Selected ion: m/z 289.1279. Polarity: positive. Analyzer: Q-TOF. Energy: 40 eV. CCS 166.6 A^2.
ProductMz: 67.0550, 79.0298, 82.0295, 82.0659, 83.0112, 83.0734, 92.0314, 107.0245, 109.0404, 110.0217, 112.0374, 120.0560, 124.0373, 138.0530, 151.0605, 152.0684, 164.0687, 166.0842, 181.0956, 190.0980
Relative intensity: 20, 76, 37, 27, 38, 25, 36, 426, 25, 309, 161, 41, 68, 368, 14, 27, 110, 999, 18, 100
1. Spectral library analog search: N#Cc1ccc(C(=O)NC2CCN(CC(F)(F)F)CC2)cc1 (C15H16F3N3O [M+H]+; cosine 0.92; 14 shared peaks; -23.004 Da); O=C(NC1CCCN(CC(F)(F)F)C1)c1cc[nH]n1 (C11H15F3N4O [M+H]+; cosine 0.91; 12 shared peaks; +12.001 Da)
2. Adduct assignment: [M+H]+
3. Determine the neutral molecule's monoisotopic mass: 288.1198
4. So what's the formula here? C12H15F3N4O
5. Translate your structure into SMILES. C1CC(NC(=O)c2cncnc2)CN(CC(F)(F)F)C1
6. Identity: N-[1-(2,2,2-trifluoroethyl)piperidin-3-yl]pyrimidine-5-carboxamide
